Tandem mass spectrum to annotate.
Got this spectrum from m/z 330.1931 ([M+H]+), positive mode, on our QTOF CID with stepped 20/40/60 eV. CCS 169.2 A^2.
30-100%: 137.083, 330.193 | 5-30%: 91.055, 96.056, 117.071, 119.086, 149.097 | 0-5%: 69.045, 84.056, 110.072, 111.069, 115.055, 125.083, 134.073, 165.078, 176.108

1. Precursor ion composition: C17H24N5O2+
2. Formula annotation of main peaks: 149.097 C10H13O+; 137.083 C6H9N4+; 119.086 C9H11+; 117.071 C9H9+; 110.072 C5H8N3+; 96.056 C4H6N3+; 91.055 C7H7+; 84.056 C3H6N3+
3. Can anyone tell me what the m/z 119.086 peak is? C9H11+
4. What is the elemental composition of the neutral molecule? C17H23N5O2
5. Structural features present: amide; methoxy; secondary amine; benzene ring
6. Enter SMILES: COc1cc(CCNC(=O)C2Cn3c(C)nnc3CN2)ccc1C
